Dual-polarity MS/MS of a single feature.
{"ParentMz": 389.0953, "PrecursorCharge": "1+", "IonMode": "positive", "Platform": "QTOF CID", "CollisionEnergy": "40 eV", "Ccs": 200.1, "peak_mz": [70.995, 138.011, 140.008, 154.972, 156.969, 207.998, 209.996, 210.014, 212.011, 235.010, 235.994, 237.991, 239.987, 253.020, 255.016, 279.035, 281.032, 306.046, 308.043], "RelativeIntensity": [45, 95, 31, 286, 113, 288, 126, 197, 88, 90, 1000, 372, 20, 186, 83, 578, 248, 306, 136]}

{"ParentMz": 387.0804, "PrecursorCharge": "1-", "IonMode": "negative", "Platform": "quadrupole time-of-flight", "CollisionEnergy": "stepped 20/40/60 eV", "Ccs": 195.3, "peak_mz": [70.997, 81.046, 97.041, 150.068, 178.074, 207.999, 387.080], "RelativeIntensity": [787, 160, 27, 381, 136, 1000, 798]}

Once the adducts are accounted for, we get 388.0880 from 389.0953 as [M+H]+; 388.0877 from 387.0804 as [M-H]-.
Q: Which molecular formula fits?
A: C17H17ClN6OS
Q: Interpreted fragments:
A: from the [M+H]+ precursor, 279.035 C13H12ClN2OS+, 253.020 C11H10ClN2OS+, 235.994 C11H7ClNOS+, 210.014 C10H9ClNS+, 207.998 C10H7ClNS+
Q: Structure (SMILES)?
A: n1(C2CC2)nnnc1C(C)NC(=O)c1sc(-c2ccc(Cl)cc2)nc1C
Q: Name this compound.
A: 2-(4-chlorophenyl)-N-[1-(1-cyclopropyl-1H-1,2,3,4-tetrazol-5-yl)ethyl]-4-methyl-1,3-thiazole-5-carboxamide
